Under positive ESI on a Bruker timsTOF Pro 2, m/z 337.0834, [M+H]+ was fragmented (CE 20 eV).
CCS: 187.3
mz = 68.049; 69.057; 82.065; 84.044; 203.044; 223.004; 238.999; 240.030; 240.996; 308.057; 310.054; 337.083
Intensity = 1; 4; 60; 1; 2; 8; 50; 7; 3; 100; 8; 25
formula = C13H15F3N2O3S
groups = secondary amine, sulfonamide, benzene ring, piperidine, pyrrolidine, trifluoromethyl
smiles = O=S(=O)(NC1C2CNCC21)c1ccc(OCC(F)(F)F)cc1
